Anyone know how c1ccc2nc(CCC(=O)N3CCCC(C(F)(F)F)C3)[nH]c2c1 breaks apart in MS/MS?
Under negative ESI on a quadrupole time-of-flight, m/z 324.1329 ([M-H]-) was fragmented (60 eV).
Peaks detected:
171.0569 29, 143.0619 1000, 141.0460 62, 130.0536 70, 117.0459 219
